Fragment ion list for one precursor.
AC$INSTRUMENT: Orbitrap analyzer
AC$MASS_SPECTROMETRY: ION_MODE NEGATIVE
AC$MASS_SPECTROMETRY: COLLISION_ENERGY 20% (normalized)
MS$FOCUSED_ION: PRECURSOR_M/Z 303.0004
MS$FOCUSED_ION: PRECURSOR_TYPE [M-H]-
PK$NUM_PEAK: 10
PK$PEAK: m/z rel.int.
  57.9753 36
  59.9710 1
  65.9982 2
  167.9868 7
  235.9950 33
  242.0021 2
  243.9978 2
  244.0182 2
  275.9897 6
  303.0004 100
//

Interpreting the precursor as [M-H]- gives M = 303.0004 + 1.0073, i.e. 304.0077 Da.
Note: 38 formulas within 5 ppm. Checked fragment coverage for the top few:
C10H10FN2O4PS -2.0 ppm, 51%
C11H10ClFN2O3S -2.6 ppm, 87%
C12H5FN4O3S +3.4 ppm, 54%
C12H8N4O2S2 -3.9 ppm, 96%
Preferred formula C12H8N4O2S2 -- -3.9 ppm, RDBE 11, strongest fragment support.
Breaking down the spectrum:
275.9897 C11H6N3O2S2-, loss of hydrogen cyanide (CHN)
235.9950 C9H6N3OS2-, loss of C3HNO
167.9868 C5H2N3O2S-, loss of C7H5NS
Cleaved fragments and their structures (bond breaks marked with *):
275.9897 *C1C(=O)Nc2[nH]c(=S)[nH]c(=O)c2C1c1cccs1
235.9950 *Nc1[nH]c(=S)[nH]c(=O)c1C(*)c1cccs1
167.9868 *C(=O)Nc1[nH]c(=S)[nH]c(=O)c1*
Match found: C12H8N4O2S2 / S=c1[nH]c2c(c(=O)[nH]1)C(c1cccs1)C(C#N)C(=O)N2
